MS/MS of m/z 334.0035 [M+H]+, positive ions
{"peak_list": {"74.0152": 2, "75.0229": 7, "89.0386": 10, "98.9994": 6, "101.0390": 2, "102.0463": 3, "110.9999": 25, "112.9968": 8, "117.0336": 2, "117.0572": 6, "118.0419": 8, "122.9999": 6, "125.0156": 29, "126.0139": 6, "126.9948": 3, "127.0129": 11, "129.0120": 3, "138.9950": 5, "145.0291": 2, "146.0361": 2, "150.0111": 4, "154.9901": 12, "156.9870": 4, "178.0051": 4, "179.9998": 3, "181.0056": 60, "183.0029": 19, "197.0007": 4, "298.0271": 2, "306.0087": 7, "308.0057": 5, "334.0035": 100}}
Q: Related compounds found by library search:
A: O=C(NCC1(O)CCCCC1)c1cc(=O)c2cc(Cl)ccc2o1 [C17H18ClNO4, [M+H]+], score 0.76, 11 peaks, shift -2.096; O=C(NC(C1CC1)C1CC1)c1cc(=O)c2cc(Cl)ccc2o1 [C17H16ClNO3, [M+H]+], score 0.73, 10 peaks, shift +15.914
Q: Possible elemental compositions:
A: C7H11Cl2FN5O3P (+0.5 ppm), C16H9Cl2NO3 (+0.8 ppm), C15H6ClF2N3S (+7.0 ppm); 96 CHNOPSFCl formulas within 10 ppm
Q: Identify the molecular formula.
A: C16H9Cl2NO3
Q: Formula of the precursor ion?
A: C16H10Cl2NO3+
Q: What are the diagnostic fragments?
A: 125.0156 = chlorobenzyl
Q: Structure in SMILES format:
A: O=C(Nc1ccccc1Cl)c1cc(=O)c2cc(Cl)ccc2o1
Q: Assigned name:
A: 6-chloro-N-(2-chlorophenyl)-4-oxo-4H-chromene-2-carboxamide
Q: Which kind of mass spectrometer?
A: Bruker timsTOF Pro 2
Q: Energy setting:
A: 20/40/60 eV combined
Q: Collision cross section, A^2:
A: 173.5
